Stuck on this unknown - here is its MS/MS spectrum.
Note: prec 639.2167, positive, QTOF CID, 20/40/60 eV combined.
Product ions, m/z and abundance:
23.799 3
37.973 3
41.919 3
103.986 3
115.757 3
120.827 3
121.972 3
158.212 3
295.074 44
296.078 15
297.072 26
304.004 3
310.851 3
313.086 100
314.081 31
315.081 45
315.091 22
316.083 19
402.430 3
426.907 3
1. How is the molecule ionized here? [2M+H]+
2. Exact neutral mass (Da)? 319.1042
3. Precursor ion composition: C34H37F2N2O4S2+
4. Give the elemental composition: C17H18FNO2S
5. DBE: 9
6. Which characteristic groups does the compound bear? amide, benzene ring, aryl fluoride
7. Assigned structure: c1ccc(F)cc1CN(C)C(=O)Cc1ccc(S(C)=O)cc1
